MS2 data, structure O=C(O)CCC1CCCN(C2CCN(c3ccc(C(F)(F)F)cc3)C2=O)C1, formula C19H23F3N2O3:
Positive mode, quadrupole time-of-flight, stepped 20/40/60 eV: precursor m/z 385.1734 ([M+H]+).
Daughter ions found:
- s (over 30%): 174.053 184.134 323.137 385.174
- m (5 to 30%): 96.081 367.164
- w (up to 5%): 81.071 95.086 136.113 166.123 172.038 196.134 228.064 339.169
